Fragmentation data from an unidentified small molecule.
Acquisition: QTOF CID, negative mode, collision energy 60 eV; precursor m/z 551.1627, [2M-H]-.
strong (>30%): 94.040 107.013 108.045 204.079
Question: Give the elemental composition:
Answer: C12H12N4O4
Question: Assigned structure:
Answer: O=C(O)Cn1cc(NC(=O)c2cc(C3CC3)on2)cn1
Question: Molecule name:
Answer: 2-[4-(5-cyclopropyl-1,2-oxazole-3-amido)-1H-pyrazol-1-yl]acetic acid
